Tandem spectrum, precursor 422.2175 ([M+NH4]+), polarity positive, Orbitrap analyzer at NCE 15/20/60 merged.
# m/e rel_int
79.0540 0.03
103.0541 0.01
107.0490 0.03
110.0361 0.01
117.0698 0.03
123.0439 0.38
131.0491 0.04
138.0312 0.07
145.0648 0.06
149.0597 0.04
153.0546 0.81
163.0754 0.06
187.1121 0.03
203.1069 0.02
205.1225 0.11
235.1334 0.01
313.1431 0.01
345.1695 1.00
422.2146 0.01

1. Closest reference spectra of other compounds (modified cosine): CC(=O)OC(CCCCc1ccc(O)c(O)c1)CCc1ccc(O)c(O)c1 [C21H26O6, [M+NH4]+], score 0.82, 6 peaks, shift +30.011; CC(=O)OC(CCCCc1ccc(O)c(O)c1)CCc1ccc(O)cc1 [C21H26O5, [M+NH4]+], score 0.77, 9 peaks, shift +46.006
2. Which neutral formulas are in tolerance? C22H28O7 (+0.4 ppm), C18H25ClN8O (-0.8 ppm), C13H22F2N10O3 (-1.9 ppm), C16H34Cl2N2O5 (-2.0 ppm); 59 CHNOPSFCl formulas within 5 ppm
3. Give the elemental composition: C22H28O7
4. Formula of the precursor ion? C22H32NO7+
5. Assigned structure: COc1cc(CCC(CCCCc2ccc(O)c(O)c2)OC(C)=O)cc(O)c1O
